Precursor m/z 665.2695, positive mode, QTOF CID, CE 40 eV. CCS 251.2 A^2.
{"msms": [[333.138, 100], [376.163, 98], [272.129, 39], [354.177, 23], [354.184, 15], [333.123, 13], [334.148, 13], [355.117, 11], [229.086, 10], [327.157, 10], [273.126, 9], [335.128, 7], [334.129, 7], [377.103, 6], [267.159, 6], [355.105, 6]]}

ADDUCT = [2M+H]+
FORMULA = C16H20N4O2S
PRECURSOR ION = C32H41N8O4S2+
SMILES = CCc1ccc(S(=O)(=O)Nc2ccn(CCC#N)n2)cc1CC
